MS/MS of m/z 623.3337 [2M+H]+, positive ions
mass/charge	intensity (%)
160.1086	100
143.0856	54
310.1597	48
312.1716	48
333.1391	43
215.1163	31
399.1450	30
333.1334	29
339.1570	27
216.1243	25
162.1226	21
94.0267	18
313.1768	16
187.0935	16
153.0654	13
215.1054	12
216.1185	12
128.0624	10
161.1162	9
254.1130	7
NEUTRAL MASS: 311.1634
FORMULA: C18H21N3O2
PRECURSOR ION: C36H43N6O4+
SMILES: CCc1noc(C)c1NC(=O)N1Cc2ccccc2C2(CC2)C1
INSTRUMENT: Bruker timsTOF Pro 2
COLLISION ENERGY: 40 eV
CCS: 242.4
